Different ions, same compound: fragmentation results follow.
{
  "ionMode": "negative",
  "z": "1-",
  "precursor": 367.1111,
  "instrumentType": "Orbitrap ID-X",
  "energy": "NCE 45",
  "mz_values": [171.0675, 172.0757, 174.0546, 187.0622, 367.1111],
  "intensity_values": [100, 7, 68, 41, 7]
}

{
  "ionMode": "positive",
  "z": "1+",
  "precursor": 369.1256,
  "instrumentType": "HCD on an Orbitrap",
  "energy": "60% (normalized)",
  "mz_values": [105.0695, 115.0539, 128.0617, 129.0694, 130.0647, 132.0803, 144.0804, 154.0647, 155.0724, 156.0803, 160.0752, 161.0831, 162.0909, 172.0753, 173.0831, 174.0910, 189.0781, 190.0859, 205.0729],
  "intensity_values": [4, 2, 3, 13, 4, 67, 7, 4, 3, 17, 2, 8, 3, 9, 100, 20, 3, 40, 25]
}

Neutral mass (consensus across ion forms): 368.1184 from 367.1111 as [M-H]-, 368.1183 from 369.1256 as [M+H]+
FORMULA	C20H20N2O3S
FRAGMENTS	from the [M-H]- precursor, 172.0757 C11H10NO-; 171.0675 C11H9NO-
SMILES	Cc1cc(=O)[nH]c2c(C)cc(S(=O)(=O)N3CCc4ccccc4C3)cc12
